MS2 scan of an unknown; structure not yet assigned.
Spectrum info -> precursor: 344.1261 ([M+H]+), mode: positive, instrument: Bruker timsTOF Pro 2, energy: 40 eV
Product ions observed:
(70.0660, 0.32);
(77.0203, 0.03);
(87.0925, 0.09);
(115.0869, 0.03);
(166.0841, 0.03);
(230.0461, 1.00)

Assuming [M+H]+, subtracting the adduct gives 344.1261 - 1.0073 = 343.1188 Da for the neutral.
Got 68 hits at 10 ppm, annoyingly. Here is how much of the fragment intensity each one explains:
C10H14F5N7O +2.4 ppm, 100%
C14H18FN3O6 +2.5 ppm, 100%
C11H23Cl2N5O3 +3.0 ppm, 100%
C12H20F3N3O3S +3.1 ppm, 100%
C10H17N9O3S +3.8 ppm, 100%
Fragments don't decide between C12H20F3N3O3S and C10H14F5N7O here. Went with C12H20F3N3O3S (+3.1 ppm, RDBE 3).
Explained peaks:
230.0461 C7H11F3NO2S+, loss of C5H10N2O
115.0869 C5H11N2O+, loss of C7H10F3NO2S
87.0925 C4H11N2+, loss of C8H10F3NO3S
70.0660 C4H8N+, loss of C8H13F3N2O3S; pyrrolinium (proline/pyrrolidine immonium)
Explained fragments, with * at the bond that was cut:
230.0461 *C1CCCN1S(=O)(=O)CCC(F)(F)F
115.0869 *C(=O)N1CCNCC1
87.0925 *N1CCNCC1
The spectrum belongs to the C12H20F3N3O3S compound O=C(C1CCCN1S(=O)(=O)CCC(F)(F)F)N1CCNCC1.
